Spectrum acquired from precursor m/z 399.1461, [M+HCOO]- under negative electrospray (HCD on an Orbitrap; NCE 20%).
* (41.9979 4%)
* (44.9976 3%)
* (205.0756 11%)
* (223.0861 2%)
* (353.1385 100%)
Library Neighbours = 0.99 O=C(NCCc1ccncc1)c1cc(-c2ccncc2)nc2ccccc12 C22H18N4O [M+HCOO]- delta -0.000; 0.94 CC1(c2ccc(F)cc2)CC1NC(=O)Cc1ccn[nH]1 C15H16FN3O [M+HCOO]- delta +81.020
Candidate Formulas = C22H18N4O (-0.5 ppm), C12H16F2N10O (+0.7 ppm), C14H20ClFN8 (-1.3 ppm), C9H17F3N10O2 (-2.6 ppm), C11H21ClF2N8O (-4.5 ppm); 32 CHNOPSFCl formulas within 5 ppm
Formula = C22H18N4O
Fragments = 41.9979 CNO-
Smiles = O=C(NCCc1ccncc1)c1cc(-c2ccccn2)nc2ccccc12
